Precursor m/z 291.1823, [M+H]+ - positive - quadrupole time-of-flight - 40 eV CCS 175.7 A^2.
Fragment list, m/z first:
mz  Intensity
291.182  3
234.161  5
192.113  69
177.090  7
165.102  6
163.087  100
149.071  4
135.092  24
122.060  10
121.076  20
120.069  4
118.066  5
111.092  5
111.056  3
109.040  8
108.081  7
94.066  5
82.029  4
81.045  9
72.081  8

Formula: C15H22N4O2
Fragments: 192.113 C10H14N3O+; 163.087 C9H11N2O+; 135.092 C8H11N2+
Smiles: N1CC(C)(C)N(C(=O)c2cnc(C(C)(C)C)nc2)CC1=O
